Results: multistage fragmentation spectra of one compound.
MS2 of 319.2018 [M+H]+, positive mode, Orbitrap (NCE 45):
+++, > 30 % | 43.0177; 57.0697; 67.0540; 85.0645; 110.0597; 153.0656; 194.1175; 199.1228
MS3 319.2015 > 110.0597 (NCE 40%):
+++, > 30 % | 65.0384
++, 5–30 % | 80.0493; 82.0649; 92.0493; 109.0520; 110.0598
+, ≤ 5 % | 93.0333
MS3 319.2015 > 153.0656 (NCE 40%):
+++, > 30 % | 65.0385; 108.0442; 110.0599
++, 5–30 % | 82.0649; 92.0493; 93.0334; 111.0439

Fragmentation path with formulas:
C18H27N2O3+ -(C12H19NO2)-> C6H8NO+
C18H27N2O3+ -(C11H18O)-> C7H9N2O2+
formula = C18H26N2O3
smiles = O=C(Nc1ccc(OCC2CCCO2)cc1)NC1CCCCC1
